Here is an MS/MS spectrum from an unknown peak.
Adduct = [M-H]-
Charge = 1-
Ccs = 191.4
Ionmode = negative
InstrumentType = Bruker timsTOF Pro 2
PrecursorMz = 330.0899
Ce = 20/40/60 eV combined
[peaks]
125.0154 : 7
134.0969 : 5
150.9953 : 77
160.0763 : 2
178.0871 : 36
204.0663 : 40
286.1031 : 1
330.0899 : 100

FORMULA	C18H18ClNO3
SMILES	Clc1ccc(CC(=O)Nc2ccc(CC(C)C(=O)O)cc2)cc1
